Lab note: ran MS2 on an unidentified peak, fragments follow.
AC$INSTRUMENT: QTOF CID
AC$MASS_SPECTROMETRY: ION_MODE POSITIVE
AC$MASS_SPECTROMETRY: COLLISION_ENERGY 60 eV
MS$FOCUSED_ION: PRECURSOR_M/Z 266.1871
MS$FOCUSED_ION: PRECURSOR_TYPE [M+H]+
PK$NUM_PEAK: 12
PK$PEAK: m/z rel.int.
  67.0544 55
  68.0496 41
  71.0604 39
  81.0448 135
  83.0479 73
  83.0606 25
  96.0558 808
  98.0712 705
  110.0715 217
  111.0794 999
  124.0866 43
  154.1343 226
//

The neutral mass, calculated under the [M+H]+ assumption, is 266.1871 - 1.0073 = 265.1798 Da.
Mass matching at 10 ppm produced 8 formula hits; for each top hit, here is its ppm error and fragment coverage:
C7H23N9S +0.4 ppm, 58%
C14H23N3O2 +3.0 ppm, 100%
C12H28NO3P -3.2 ppm, 63%
C7H20FN9O +8.8 ppm, 58%
Flag: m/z 83.0606 has no C12H28NO3P-derived formula; C14H23N3O2 gives C4H7N2+.
Formula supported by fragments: C14H23N3O2, +3.0 ppm, RDBE 5.
Assign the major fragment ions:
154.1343 C8H16N3+, loss of C6H8O2
110.0715 C5H8N3+, loss of C9H16O2
98.0712 C4H8N3+, loss of C10H16O2
96.0558 C4H6N3+, loss of C10H18O2
81.0448 C4H5N2+, loss of C10H19NO2
Cleavage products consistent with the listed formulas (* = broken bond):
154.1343 *Nc1cc(CC(C)C)nn1C
110.0715 *Cc1cc(N*)n(C)n1
98.0712 *Nc1cc(*)nn1C
96.0558 *Nc1cc(*)nn1C
Correct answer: CC(C)Cc1cc(NC(=O)C2CCOCC2)n(C)n1 with formula C14H23N3O2
